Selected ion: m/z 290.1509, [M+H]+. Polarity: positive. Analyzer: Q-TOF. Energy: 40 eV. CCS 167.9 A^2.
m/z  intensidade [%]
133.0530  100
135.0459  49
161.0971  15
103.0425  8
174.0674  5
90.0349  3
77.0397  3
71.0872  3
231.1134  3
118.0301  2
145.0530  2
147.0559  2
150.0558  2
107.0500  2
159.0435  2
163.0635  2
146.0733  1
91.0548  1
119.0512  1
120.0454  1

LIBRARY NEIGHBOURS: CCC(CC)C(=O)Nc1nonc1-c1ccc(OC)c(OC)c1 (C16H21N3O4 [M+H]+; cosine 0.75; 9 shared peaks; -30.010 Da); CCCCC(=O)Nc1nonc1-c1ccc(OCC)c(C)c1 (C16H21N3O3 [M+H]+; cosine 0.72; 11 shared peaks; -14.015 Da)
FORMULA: C15H19N3O3
PRECURSOR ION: C15H20N3O3+
DIAGNOSTIC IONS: 77.0397 = phenyl
SMILES: CCC(CC)C(=O)Nc1nonc1-c1ccc(OC)cc1
